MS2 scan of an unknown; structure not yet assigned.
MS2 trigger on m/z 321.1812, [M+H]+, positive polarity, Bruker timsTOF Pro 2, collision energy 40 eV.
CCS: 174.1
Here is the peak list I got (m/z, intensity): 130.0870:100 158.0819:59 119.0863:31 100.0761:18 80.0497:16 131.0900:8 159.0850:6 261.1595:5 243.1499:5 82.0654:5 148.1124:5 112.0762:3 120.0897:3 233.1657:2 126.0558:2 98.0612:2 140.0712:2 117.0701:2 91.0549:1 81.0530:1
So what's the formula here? C17H24N2O4. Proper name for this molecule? methyl (2S,4R)-4-hydroxy-1-({[2-(2-methylphenyl)ethyl]carbamoyl}methyl)pyrrolidine-2-carboxylate. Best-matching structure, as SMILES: C1C(O)CN(CC(=O)NCCc2ccccc2C)C1C(=O)OC.
